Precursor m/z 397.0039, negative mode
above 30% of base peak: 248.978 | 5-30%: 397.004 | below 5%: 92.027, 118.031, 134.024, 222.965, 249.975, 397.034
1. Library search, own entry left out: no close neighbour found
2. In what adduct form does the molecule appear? [M-H]-
3. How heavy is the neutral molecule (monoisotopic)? 398.0127
4. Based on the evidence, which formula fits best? C16H11BrN6O2
5. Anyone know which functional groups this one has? phenol, benzene ring, aryl bromide
6. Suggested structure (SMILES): Oc1ccccc1-c1nc(Cn2nnc(-c3ccc(Br)cc3)n2)no1
7. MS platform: Bruker timsTOF Pro 2
8. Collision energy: 20/40/60 eV combined
9. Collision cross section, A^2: 193.1
